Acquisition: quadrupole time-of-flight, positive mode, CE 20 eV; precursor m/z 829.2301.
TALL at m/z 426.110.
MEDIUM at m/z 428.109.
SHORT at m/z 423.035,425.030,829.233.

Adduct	[2M+Na]+
Formula	C19H21N3O5S
Precursor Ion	C38H42N6NaO10S2+
